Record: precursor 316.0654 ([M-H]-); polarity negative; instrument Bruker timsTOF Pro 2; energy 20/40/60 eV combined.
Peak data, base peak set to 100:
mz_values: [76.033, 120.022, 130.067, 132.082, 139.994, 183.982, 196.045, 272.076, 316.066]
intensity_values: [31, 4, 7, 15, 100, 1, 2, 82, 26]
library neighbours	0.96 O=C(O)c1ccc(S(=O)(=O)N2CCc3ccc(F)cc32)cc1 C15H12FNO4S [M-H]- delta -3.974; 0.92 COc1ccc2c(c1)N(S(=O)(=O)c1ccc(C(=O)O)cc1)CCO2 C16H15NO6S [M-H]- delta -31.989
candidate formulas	C16H15NO4S (+1.6 ppm), C18H17Cl2N (-3.6 ppm), C8H19N3O6S2 (+3.6 ppm), C12H14F2N3O3P (-4.4 ppm), C10H17F2NO6S (-5.6 ppm); 57 CHNOPSFCl formulas within 10 ppm
formula	C16H15NO4S
rdbe	10
smiles	CC1CN(S(=O)(=O)c2ccc(C(=O)O)cc2)c2ccccc21
